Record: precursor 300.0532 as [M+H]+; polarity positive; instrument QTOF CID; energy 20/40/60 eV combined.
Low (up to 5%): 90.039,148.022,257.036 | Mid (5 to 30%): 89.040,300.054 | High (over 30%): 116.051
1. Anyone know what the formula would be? C11H8F3N5S
2. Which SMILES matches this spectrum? N#Cc1ccccc1CSc1nnnn1CC(F)(F)F
